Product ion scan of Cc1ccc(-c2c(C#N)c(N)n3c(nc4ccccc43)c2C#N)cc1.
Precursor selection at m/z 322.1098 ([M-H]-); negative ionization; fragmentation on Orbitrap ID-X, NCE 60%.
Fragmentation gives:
weak (≤ 5 %): 321.1006
medium (5–30 %): 322.1086 [C20H12N5-]; 180.0439; 155.0487; 65.0142; 154.0409; 294.0903 [C19H10N4-]; 90.0095
strong (> 30 %): 181.0517; 295.0979 [C19H11N4-]
